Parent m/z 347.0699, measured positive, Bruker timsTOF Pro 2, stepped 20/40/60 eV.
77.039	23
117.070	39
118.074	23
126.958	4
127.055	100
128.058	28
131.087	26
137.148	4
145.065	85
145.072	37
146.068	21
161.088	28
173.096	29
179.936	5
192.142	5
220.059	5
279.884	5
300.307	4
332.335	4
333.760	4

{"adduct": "[M+H]+", "neutral_mass": "346.0623", "formula": "C16H14N2O5S", "precursor_ion": "C16H15N2O5S+", "fragments": "77.039 C6H5+", "diagnostic_ions": "77.039 = phenyl", "smiles": "CS(=O)(=O)Cc1ccc(-c2nc(-c3ccc4c(c3)CCO4)no2)o1"}
